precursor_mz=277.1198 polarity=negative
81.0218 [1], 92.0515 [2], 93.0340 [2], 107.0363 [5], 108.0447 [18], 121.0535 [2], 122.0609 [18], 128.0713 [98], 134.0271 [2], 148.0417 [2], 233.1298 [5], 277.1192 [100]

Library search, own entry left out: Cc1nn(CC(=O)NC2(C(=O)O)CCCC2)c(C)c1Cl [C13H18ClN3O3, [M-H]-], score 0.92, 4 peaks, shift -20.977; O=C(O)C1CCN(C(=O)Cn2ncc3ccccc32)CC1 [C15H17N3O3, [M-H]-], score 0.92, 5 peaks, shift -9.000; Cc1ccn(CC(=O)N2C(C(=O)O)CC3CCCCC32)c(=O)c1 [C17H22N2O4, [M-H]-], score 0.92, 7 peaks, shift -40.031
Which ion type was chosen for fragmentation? [M-H]-
Which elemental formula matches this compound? C14H18N2O4
Identify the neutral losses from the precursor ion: CO2 (carbon dioxide) to 233.1298
Functional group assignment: carboxylic acid; amide; pyridine; piperidine
Structure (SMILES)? Cc1cccn(CC(=O)N2CCC(C(=O)O)CC2)c1=O
Which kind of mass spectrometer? Bruker timsTOF Pro 2
Collision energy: 20/40/60 eV combined
CCS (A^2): 179.6
